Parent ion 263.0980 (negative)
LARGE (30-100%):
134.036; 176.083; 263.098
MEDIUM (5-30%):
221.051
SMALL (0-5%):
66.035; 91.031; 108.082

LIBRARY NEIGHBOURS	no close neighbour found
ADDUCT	[M-H]-
CANDIDATE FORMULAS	C7H11F3N8 (-2.3 ppm), C12H16N4OS (+3.0 ppm), C9H14F6N2 (-3.2 ppm), C10H21N2O2PS (-3.3 ppm); 21 CHNOPSFCl formulas within 10 ppm
FORMULA	C12H16N4OS
FRAGMENTS	221.051 C9H9N4OS-, 108.082 C7H10N-, 66.035 C4H4N-
SMILES	CCc1nnc(NC(=O)c2cccn2C(C)C)s1
NAME	N-(5-ethyl-1,3,4-thiadiazol-2-yl)-1-(propan-2-yl)-1H-pyrrole-2-carboxamide
INSTRUMENT	Bruker timsTOF Pro 2
COLLISION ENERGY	stepped 20/40/60 eV
CCS	165.7
